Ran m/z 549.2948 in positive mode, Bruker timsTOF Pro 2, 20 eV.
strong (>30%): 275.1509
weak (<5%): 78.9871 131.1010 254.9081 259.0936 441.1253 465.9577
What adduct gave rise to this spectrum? [2M+H]+
Composition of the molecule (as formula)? C14H18N4O2
